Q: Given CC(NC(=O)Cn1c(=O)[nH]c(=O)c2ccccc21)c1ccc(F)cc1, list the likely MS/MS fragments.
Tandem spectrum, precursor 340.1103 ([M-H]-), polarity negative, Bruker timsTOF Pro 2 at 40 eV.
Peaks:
#MZ,Relative,ion
132.046,0.256,C8H6NO-
145.041,0.258,C8H5N2O-
147.058,0.161,
161.036,1.000,
175.052,0.463,C9H7N2O2-
199.039,0.120,
201.031,0.107,C10H5N2O3-
322.101,0.039,C18H13FN3O2-
